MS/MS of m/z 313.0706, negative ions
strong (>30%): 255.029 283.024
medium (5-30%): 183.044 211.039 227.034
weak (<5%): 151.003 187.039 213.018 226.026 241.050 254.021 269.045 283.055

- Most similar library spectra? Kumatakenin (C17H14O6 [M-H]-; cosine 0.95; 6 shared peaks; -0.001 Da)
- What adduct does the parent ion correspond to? [M-H]-
- Theoretical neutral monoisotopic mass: 314.0790
- What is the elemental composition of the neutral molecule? C17H14O6
- Can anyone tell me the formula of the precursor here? C17H13O6-
- Biosynthesis-based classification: Shikimates and Phenylpropanoids > Flavonoids > Flavonols
- Predicted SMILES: COc1ccc(-c2oc3cc(O)cc(O)c3c(=O)c2OC)cc1
- Which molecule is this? Ermanin
- MS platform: Orbitrap ID-X
- CE: 60% (normalized)
